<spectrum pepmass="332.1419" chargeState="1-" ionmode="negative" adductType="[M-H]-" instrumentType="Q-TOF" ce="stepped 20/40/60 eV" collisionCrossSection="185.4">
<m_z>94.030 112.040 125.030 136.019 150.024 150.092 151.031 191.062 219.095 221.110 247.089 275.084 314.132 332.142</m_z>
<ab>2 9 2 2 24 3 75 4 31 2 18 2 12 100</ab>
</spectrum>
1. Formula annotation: C17H20FN3O3
2. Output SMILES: O=C(NC1CC1)C(O)C1CCN(c2nc3cc(F)ccc3o2)CC1
